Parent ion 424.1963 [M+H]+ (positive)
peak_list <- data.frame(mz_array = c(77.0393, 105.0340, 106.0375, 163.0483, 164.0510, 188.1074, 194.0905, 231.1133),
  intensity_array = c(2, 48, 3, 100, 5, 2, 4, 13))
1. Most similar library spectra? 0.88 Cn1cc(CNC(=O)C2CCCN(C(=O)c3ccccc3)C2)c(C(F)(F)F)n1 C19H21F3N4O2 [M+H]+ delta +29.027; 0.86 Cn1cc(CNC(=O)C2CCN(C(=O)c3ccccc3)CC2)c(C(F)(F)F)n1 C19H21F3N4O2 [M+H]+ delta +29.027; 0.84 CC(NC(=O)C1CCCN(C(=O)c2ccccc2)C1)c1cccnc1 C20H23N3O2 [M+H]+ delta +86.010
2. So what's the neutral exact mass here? 423.1882
3. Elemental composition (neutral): C20H24F3N5O2
4. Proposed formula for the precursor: C20H25F3N5O2+
5. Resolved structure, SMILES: CN(Cc1cn(C)nc1C(F)(F)F)C(=O)NC1CCCN(C(=O)c2ccccc2)C1
6. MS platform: Bruker timsTOF Pro 2
7. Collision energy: 40 eV
8. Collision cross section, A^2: 191.3
